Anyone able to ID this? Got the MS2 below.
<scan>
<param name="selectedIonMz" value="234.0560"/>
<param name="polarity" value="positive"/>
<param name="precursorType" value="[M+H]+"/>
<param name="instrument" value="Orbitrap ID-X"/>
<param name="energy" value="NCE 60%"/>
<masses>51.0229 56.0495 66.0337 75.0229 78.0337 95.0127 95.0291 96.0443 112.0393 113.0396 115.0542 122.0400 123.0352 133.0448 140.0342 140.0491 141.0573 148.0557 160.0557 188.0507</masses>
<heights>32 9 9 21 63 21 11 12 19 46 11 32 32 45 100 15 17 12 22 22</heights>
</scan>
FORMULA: C12H8FNO3
NAME: 1-(3-fluorophenyl)-6-oxo-1,6-dihydropyridine-3-carboxylic acid
SMILES: O=C(O)c1ccc(=O)n(-c2cccc(F)c2)c1
